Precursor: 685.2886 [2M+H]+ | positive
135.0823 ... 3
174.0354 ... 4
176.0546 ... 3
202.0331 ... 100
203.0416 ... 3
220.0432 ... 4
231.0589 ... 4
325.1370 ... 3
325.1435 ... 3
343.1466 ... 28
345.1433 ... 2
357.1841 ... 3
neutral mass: 342.1402
formula: C19H22N2O2S
fragments: 325.1370 C19H21N2OS+, 231.0589 C12H11N2OS+, 202.0331 C11H8NOS+
smiles: n1c(-c2ccc(C(=O)N3CCC(O)CC34CCC4)cc2)csc1C
instrument: Bruker timsTOF Pro 2
collision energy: 60 eV
ccs: 263.2
